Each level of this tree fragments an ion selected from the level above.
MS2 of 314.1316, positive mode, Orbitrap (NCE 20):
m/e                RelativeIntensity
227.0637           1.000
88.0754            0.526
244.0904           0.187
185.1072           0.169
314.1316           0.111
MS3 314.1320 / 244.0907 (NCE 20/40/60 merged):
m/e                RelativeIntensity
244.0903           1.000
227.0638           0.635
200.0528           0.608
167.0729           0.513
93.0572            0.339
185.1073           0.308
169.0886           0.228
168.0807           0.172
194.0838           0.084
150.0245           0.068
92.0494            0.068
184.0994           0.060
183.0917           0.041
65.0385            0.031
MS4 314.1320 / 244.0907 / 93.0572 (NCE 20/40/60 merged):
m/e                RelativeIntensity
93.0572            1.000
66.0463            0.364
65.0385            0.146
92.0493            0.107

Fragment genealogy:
C17H20N3OS+, minus C4H6O gives C13H14N3S+, minus C7H7N2S gives C6H7N+
Adduct	[M+H]+
Formula	C17H19N3OS
Smiles	CC(C)C(=O)NC(=S)Nc1ccc(Nc2ccccc2)cc1
Name	N-(4-anilinophenyl)-N'-isobutyrylthiourea
